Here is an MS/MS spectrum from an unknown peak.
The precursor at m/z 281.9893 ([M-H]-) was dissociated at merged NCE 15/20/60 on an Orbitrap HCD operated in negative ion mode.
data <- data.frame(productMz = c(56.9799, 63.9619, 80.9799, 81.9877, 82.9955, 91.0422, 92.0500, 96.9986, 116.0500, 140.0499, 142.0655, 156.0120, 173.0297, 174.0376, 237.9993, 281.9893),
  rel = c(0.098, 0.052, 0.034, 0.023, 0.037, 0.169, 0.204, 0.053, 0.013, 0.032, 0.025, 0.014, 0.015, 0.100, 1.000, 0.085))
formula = C11H9NO4S2
smiles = O=C(O)c1cc(S(=O)(=O)Nc2ccccc2)cs1
